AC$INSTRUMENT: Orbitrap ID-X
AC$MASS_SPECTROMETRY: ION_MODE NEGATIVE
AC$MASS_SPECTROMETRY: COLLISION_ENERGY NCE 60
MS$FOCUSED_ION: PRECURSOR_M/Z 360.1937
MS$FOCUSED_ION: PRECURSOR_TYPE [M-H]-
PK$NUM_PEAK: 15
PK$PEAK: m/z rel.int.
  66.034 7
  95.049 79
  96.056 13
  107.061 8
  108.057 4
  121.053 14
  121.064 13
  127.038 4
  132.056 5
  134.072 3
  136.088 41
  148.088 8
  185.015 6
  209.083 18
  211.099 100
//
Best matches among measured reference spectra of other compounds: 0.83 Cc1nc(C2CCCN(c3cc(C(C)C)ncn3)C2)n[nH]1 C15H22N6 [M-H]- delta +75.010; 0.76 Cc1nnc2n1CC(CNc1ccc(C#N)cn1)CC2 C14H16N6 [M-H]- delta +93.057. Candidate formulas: C20H23N7 (-1.4 ppm), C10H29FN7O4P (+2.0 ppm), C17H29F2N3OS (+2.9 ppm); 19 CHNOPSFCl formulas within 5 ppm. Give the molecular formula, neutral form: C20H23N7. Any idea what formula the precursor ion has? C20H22N7-. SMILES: Cc1nc(C2CCCN(c3nc(-c4cccnc4)nc4c3CCC4)C2)n[nH]1.
